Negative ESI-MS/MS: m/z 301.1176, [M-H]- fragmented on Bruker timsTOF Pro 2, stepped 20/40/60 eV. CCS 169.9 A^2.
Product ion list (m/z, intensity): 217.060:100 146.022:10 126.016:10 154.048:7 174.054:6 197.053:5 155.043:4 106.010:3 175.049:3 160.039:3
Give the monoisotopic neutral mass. 302.1242
Formula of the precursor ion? C14H16F3N2O2-
What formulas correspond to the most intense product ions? 217.060 C9H8F3N2O-, 197.053 C9H7F2N2O-, 155.043 C7H5F2N2-, 146.022 C6H3F3N-, 126.016 C6H2F2N-
Any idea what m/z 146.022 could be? C6H3F3N-
Name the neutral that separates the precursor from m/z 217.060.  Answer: C5H8O
Determine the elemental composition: C14H17F3N2O2
Rings/DBs: 6
Substructure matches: amide, alcohol, pyridine, trifluoromethyl
Compound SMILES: O=C(CC1(O)CCCC1)NCc1cccc(C(F)(F)F)n1
